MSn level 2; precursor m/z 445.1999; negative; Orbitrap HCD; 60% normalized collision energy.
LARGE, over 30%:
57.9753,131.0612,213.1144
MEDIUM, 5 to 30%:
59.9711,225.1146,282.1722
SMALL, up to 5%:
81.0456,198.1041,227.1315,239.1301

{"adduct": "[M-H]-", "formula": "C24H26N6O3", "name": "N-(2H-1,3-BENZODIOXOL-5-YL)-4-{6-METHYL-2-[(4-METHYLPHENYL)AMINO]PYRIMIDIN-4-YL}PIPERAZINE-1-CARBOXAMIDE", "smiles": "Cc1ccc(Nc2nc(C)cc(N3CCN(C(=O)Nc4ccc5c(c4)OCO5)CC3)n2)cc1"}
